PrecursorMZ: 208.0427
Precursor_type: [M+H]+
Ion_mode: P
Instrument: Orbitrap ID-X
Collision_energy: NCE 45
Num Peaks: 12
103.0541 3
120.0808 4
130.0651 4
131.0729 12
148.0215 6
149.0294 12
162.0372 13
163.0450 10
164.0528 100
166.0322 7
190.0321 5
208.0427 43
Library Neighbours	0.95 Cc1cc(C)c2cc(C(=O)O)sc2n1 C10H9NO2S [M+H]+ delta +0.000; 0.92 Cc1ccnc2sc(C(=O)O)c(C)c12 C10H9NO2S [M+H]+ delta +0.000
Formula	C10H9NO2S
Smiles	Cc1ccc2c(C)c(C(=O)O)sc2n1
